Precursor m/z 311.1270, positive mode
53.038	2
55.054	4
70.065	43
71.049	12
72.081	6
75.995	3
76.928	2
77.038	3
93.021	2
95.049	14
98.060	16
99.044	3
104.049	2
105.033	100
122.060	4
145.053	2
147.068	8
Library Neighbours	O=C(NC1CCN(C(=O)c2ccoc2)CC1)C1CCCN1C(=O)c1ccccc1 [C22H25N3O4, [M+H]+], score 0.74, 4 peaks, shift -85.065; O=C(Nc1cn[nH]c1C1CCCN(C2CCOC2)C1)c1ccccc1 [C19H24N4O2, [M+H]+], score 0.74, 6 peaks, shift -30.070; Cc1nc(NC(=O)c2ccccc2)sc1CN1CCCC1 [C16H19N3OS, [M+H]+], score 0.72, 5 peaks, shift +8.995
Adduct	[M+H]+
Neutral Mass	310.1197
Candidate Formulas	C14H19ClN4O2 (+0.2 ppm), C20H19FS (+1.8 ppm), C11H19F5O4 (-2.0 ppm), C11H20ClFN4O3 (-3.5 ppm); 23 CHNOPSFCl formulas within 5 ppm
Formula	C14H19ClN4O2
Precursor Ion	C14H20ClN4O2+
Class	Benzene and substituted derivatives / Benzoic acids and derivatives
Smiles	NC(=O)C(CCCN=C(N)CCl)NC(=O)c1ccccc1
Name	Cl-amidine
Instrument	Orbitrap ID-X
Collision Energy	NCE 60
